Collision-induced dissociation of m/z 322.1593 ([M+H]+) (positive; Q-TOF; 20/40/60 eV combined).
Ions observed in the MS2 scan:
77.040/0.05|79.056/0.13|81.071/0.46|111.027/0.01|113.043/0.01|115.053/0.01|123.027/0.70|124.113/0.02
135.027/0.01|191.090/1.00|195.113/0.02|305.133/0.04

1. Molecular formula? C16H23N3O2S
2. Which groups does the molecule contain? amide; secondary amine; urea; thioether; benzene ring
3. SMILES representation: c1cccc(SC2(CNC(C)C(=O)NC(N)=O)CCCC2)c1
